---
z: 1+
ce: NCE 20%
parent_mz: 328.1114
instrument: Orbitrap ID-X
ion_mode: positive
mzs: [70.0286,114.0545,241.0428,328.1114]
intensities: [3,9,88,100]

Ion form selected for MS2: [M+H]+. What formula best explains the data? C17H17N3O2S. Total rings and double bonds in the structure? 11. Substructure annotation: amide, benzene ring, morpholine, thiophene, pyrazole. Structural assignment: C1CN(C(=O)c2cc3c(C)nn(-c4ccccc4)c3s2)CCO1.
